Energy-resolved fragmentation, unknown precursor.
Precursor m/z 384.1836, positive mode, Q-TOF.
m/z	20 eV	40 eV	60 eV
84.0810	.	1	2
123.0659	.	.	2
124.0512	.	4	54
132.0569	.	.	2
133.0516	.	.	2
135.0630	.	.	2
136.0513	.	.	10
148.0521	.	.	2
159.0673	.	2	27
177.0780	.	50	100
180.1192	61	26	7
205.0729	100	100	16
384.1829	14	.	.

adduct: [M+H]+
fragments: 205.0729 C9H9N4O2+; 180.1192 C11H15FN+
formula: C20H22FN5O2
smiles: c1cc(C2CCN(C(=O)CCc3nc4c(cnn4C)c(=O)[nH]3)CC2)ccc1F
